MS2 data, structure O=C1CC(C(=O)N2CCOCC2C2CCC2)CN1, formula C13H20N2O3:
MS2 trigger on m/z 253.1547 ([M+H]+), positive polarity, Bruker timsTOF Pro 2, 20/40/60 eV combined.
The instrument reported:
<MZ>79.0548 81.0703 84.0450 98.0606 112.0397 126.0556 142.1232 144.0659 155.0822 156.0653 170.0817 173.0926 185.0925 196.1334 224.1285 253.1559</MZ>
<relInt>5 10 16 11 4 100 26 33 37 4 7 20 5 10 38 68</relInt>
